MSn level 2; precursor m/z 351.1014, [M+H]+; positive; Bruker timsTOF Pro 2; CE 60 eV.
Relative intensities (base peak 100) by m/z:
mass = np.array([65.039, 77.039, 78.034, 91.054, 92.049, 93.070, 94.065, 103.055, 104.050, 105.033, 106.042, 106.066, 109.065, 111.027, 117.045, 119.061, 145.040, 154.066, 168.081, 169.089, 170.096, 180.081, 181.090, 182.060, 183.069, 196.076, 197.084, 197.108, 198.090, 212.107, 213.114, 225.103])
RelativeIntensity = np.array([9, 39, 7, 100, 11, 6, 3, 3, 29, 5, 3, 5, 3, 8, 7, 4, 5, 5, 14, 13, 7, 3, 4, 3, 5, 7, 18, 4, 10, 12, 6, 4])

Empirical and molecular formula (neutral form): C16H18N2O5S
Which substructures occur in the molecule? carboxylic acid; methoxy; sulfonamide; benzene ring; pyridine
Canonical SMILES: COc1ccc(C)cc1S(=O)(=O)NCCc1cccc(C(=O)O)n1
